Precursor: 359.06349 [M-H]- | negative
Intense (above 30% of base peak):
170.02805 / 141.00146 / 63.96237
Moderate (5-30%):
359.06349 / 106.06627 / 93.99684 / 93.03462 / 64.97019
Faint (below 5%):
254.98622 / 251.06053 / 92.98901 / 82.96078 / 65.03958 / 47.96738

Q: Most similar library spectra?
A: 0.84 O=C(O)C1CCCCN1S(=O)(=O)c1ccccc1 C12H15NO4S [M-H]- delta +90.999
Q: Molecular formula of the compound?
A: C13H14F2N4O4S
Q: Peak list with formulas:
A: 251.06053 C10H11N4O2S-; 170.02805 C7H8NO2S-; 141.00146 C6H5O2S-; 93.99684 CH4NO2S-; 93.03462 C6H5O-; 64.97019 HO2S-; 63.96237 O2S-
Q: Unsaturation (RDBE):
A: 8
Q: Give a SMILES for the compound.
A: FC(F)Cn1ncnc1CN(C)S(=O)(=O)c1ccc(C(=O)O)cc1
Q: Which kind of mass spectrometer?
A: Orbitrap ID-X, MSn scans merged into one pseudo-MS2
Q: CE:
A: NCE 20/30/40/60 merged
